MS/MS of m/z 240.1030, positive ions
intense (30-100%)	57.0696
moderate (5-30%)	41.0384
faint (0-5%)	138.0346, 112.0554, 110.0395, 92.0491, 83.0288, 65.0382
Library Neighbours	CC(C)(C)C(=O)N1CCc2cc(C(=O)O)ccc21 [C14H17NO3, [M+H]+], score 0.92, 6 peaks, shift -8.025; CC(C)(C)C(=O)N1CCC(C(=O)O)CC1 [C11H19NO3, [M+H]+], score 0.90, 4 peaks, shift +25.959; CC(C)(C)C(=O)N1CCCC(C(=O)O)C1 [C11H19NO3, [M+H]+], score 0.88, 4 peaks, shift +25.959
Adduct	[M+H]+
Formula	C12H14FNO3
Fragments	92.0491 C6H6N+; 57.0696 C4H9+; 41.0384 C3H5+
Smiles	CC(C)(C)C(=O)Nc1ccc(F)c(C(=O)O)c1
Instrument	Orbitrap ID-X
Collision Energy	NCE 60%
